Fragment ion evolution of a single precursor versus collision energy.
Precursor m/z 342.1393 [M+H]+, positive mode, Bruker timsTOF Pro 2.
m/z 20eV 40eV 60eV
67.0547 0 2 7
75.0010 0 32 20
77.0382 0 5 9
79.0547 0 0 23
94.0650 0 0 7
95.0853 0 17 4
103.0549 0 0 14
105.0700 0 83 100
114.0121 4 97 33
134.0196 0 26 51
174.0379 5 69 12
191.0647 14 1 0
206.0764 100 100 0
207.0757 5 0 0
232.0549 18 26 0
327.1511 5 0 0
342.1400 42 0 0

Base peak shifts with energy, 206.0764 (C10H12N3S+) first, then 105.0700 (C8H9+) at the top of the ramp.
1. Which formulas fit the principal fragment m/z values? 232.0549 C11H10N3OS+, 206.0764 C10H12N3S+, 191.0647 C10H11N2S+, 174.0379 C10H8NS+, 114.0121 C3H4N3S+, 105.0700 C8H9+, 103.0549 C8H7+, 79.0547 C6H7+
2. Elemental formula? C17H19N5OS
3. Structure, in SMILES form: Cc1ccc(Cc2nnc(NC(=O)NC3CCCC3C#N)s2)cc1
4. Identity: 1-(2-cyanocyclopentyl)-3-{5-[(4-methylphenyl)methyl]-1,3,4-thiadiazol-2-yl}urea
